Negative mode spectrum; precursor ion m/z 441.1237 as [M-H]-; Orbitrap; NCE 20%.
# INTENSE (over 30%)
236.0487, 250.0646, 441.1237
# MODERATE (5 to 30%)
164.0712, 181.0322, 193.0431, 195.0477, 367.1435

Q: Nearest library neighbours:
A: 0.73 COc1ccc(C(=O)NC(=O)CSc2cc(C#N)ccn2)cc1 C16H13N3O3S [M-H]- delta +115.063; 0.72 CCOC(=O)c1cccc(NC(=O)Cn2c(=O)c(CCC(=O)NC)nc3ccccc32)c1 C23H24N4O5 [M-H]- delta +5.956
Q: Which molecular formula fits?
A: C21H22N4O5S
Q: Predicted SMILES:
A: n1cc(C)c(SCC(=O)Nc2ccc(C(=O)OCC)cc2)c2c(=O)n(C)c(=O)n(C)c12
